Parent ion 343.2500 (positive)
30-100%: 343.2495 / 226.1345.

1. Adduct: [M+H]+
2. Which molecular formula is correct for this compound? C20H30N4O
3. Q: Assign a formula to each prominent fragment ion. 226.1345 C14H16N3+
4. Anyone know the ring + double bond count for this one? 8
5. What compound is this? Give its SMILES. CC(C)C(C)(O)CNCc1cn(C2CCCC2)nc1-c1ccccn1
6. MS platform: Bruker timsTOF Pro 2
7. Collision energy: 20 eV
8. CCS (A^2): 188.4
